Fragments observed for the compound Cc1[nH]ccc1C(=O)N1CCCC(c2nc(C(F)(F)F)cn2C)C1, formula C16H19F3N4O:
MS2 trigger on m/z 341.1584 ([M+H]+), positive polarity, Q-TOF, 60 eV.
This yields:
m/z,Rel. Int.,Ion
80.050,0.10,C5H6N+
108.045,1.00,C6H6NO+
157.058,0.02,
163.048,0.29,C6H6F3N2+
164.056,0.15,C6H7F3N2+
177.064,0.05,C7H8F3N2+
185.089,0.10,
205.095,0.65,C9H12F3N2+
234.122,0.03,C10H15F3N3+
